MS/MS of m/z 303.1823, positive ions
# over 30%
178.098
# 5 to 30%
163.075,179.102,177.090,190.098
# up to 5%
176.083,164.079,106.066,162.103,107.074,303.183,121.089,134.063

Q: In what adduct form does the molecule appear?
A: [M+H]+
Q: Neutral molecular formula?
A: C16H22N4O2
Q: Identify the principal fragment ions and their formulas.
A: 190.098 C10H12N3O+; 178.098 C9H12N3O+
Q: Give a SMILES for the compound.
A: Cc1cc(C)c2c(OCC(=O)NC3CCCC3)nn(C)c2n1
Q: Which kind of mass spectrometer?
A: Bruker timsTOF Pro 2
Q: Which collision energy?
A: 40 eV
Q: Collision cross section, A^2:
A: 179.8
